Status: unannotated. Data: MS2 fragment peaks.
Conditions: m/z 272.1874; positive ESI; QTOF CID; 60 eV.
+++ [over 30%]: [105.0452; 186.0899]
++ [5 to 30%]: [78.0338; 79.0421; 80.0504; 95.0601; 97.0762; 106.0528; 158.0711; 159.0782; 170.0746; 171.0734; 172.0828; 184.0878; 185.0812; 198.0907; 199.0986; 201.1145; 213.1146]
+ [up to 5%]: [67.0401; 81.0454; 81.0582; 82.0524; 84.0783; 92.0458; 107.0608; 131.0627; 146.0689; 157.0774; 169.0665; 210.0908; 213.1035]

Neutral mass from [M+H]+: 272.1874 - 1.0073 = 271.1801 Da.
For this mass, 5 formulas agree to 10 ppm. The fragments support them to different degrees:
C15H21N5 +1.6 ppm, 88%
C12H22FN5O -2.6 ppm, 23%
C14H26ClN3 -5.2 ppm, 34%
C14H25NO4 +6.5 ppm, 35%
For C15H21N5, m/z 105.0452 corresponds to C6H5N2+; C14H25NO4 offers no such fragment.
Most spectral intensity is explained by C15H21N5; it sits at +1.6 ppm with RDBE 8.
My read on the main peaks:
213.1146 C12H13N4+, loss of C3H9N
201.1145 C11H13N4+, loss of C4H9N
186.0899 C10H10N4+, loss of C5H12N
159.0782 C9H9N3+, loss of C6H13N2
158.0711 C9H8N3+, loss of C6H14N2
105.0452 C6H5N2+, loss of C9H17N3
80.0504 C5H6N+, loss of C10H16N4
Rough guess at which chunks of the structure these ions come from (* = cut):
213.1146 *CNc1cc(CC)nc(-c2ccncc2)n1
201.1145 *Nc1cc(CC)nc(-c2ccncc2)n1
158.0711 *c1cc(*)nc(-c2ccncc2)n1
105.0452 *c1cc(CC)nc(*)n1
Thus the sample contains N1-[6-ethyl-2-(pyridin-4-yl)pyrimidin-4-yl]-2-methylpropane-1,3-diamine (C15H21N5), drawn as c1cc(-c2nc(CC)cc(NCC(C)CN)n2)ccn1.
